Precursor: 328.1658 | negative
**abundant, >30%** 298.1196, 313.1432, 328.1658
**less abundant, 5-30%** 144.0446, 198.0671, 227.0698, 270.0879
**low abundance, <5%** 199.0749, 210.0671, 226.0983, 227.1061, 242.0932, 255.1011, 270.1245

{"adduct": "[M-H]-", "neutral_mass": "329.1739", "formula": "C18H23N3O3", "precursor_ion": "C18H22N3O3-", "groups": "methoxy, aniline nitrogen, benzene ring, pyrimidine", "smiles": "COc1cc(Nc2cc(C3CCC3)nc(C)n2)cc(OC)c1OC", "instrument": "Orbitrap ID-X, MSn scans merged into one pseudo-MS2", "collision_energy": "NCE 20/30/40/60 merged"}
